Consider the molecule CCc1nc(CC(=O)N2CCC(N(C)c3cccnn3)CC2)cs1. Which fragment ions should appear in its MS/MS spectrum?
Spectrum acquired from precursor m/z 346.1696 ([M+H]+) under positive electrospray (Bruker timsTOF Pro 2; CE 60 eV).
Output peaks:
peaks = [(70.995, 43), (81.045, 5), (82.065, 5), (84.081, 19), (110.072, 47), (122.071, 2), (126.038, 100), (154.032, 30)]
